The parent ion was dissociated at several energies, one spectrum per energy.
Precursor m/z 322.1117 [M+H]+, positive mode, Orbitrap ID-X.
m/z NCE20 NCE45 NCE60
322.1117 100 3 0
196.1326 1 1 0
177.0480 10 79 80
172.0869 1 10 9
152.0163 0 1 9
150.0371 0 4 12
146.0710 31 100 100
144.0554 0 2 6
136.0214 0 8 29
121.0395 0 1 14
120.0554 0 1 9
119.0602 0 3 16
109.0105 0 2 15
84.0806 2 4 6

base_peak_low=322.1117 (C17H16N5S+); base_peak_high=146.0710 (C8H8N3+)
{"fragments": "177.0480 C9H9N2S+, 146.0710 C8H8N3+, 136.0214 C7H6NS+, 119.0602 C7H7N2+", "formula": "C17H15N5S", "smiles": "N#Cc1cccc(N2CCN(c3nsc4ccccc34)CC2)n1"}
